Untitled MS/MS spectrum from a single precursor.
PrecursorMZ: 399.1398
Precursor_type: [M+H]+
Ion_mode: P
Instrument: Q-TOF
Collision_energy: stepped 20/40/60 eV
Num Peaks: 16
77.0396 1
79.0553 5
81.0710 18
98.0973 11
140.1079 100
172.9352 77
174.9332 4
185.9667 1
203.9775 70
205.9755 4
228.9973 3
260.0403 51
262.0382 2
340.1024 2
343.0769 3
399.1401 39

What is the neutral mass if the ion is [M+H]+? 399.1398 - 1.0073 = 398.1325 Da.
Allowing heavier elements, C17H27BrN4O2 fits at +2.0 ppm (RDBE 6).
Taking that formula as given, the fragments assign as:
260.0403 C9H15BrN3O+, loss of C8H13NO
228.9973 C8H10BrN2O+, loss of C9H18N2O
203.9775 C5H7BrN3O+, loss of C12H21NO
172.9352 C4H2BrN2O+, loss of C13H26N2O
140.1079 C8H14NO+, loss of C9H14BrN3O
98.0973 C6H12N+, loss of C11H16BrN3O2
81.0710 C6H9+, loss of C11H19BrN4O2
79.0553 C6H7+, loss of C11H21BrN4O2
Structural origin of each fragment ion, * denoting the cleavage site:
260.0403 *N(C)C(=O)c1nn(C(C)(C)C)cc1Br
228.9973 *C(=O)c1nn(C(C)(C)C)cc1Br
203.9775 *N(C)C(=O)c1nn(*)cc1Br
172.9352 *C(=O)c1nn(*)cc1Br
Our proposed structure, c1(C(=O)N(C)C2CCC(NC(C)=O)CC2)nn(C(C)(C)C)cc1Br, matches the formula C17H27BrN4O2.
